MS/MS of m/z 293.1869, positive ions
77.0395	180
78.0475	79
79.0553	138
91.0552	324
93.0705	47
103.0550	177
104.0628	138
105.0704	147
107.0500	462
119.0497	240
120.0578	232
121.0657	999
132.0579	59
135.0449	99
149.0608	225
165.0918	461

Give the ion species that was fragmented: [M+H]+
Write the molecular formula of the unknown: C16H24N2O3
Parent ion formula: C16H25N2O3+
Canonical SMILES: COc1cc(C)c(CN(C)C(=O)C2CCNC2)cc1OC
MS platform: Bruker timsTOF Pro 2
Which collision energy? 60 eV
CCS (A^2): 175.2
